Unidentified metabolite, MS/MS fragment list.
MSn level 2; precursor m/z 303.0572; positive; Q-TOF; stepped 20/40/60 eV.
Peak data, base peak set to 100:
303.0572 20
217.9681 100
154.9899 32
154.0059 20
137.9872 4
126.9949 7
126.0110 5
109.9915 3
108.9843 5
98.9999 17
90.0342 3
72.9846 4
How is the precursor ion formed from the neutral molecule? [M+H]+. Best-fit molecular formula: C12H15ClN2O3S. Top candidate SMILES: C=C(C)CN(C)C(=O)c1ccc(S(N)(=O)=O)cc1Cl.
